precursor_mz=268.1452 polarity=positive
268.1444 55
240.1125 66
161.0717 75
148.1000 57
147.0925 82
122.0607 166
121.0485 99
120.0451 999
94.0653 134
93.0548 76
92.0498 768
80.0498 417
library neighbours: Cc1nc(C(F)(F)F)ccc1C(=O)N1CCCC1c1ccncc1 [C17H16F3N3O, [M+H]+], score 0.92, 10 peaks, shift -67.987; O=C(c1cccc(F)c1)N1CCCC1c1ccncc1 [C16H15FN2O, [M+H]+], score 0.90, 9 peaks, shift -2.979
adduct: [M+H]+
formula: C16H17N3O
fragments: 122.0607 C7H8NO+; 120.0451 C7H6NO+; 94.0653 C6H8N+; 92.0498 C6H6N+; 80.0498 C5H6N+
rdbe: 10
smiles: Cc1ccc(C(=O)N2CCCC2c2ccncc2)cn1
instrument: Bruker timsTOF Pro 2
collision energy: 40 eV
ccs: 168.9
